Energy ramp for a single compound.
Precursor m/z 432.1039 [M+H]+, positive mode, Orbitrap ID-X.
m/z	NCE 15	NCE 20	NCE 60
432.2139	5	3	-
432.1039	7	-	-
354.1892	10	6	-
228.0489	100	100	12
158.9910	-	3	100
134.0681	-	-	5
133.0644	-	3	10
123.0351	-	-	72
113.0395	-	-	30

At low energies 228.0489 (C10H11FNO2S+) dominates the spectrum; 158.9910 (C6H4FO2S+) does so at high energies.
FORMULA	C20H18FN3O5S
SMILES	CN1C(=O)c2cccc(NC(=O)C3CCCN3S(=O)(=O)c3ccc(F)cc3)c2C1=O
